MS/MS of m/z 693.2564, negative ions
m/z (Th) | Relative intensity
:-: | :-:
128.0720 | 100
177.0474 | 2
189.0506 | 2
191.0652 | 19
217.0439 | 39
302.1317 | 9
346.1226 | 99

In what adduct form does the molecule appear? [2M-H]-
Monoisotopic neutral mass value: 347.1304
Formula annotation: C17H21N3O3S
Substructures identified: carboxylic acid, amide, nitrile, thioether, pyridine, piperidine
Write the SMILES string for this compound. Cc1nc(SCC(=O)N2CCC(C(=O)O)CC2)c(C#N)c(C)c1C
Identity: 1-{2-[(3-cyano-4,5,6-trimethylpyridin-2-yl)sulfanyl]acetyl}piperidine-4-carboxylic acid
Instrument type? Bruker timsTOF Pro 2
Collision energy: 60 eV
CCS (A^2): 245.6
